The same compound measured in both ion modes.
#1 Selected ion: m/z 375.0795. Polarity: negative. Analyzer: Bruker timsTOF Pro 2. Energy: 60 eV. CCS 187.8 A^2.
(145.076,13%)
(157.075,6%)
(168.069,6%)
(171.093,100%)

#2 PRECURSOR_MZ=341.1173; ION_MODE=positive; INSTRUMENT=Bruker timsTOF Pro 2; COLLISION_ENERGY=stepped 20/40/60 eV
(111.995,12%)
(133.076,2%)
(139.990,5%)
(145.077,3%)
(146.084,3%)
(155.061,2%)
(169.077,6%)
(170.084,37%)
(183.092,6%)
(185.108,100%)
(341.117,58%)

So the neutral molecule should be 340.1101 from 375.0795 as [M+Cl]-; 340.1100 from 341.1173 as [M+H]+.
1. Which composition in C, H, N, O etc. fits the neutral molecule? C18H17ClN4O
2. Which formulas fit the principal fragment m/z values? from the [M+H]+ precursor, 185.108 C12H13N2+; 183.092 C12H11N2+; 170.084 C11H10N2+; 169.077 C11H9N2+; 111.995 C5H3ClN+
3. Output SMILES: Cc1ccc2[nH]c(C3CCCN3C(=O)c3ccc(Cl)cn3)nc2c1
